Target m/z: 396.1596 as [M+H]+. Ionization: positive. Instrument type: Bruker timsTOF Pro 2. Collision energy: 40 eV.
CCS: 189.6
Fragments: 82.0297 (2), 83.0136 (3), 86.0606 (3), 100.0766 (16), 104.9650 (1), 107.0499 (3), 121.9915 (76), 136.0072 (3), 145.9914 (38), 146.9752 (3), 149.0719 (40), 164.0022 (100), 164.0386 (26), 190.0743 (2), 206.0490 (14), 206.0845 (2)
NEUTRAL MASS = 395.1515
PRECURSOR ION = C18H26N3O5S+
FRAGMENTS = 164.0386 C5H10NO3S+, 149.0719 C8H9N2O+, 145.9914 C4H4NO3S+, 100.0766 C5H10NO+
FORMULA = C18H25N3O5S
RDBE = 8
GROUPS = amide; sulfone; methoxy; benzene ring
SMILES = COc1cccc(-c2noc(CS(=O)(=O)CC(=O)N(C(C)C)C(C)C)n2)c1
NAME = 2-{[3-(3-methoxyphenyl)-1,2,4-oxadiazol-5-yl]methanesulfonyl}-N,N-bis(propan-2-yl)acetamide
